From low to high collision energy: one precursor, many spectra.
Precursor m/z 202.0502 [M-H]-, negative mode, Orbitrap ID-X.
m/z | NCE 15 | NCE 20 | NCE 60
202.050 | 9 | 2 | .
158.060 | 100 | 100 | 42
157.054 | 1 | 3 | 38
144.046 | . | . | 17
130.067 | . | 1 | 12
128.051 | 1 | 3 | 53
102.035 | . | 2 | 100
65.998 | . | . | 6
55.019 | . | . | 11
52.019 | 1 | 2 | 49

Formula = C11H9NO3
Class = Quinolines and derivatives
Smiles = O=C(O)Cn1ccc(=O)c2ccccc21
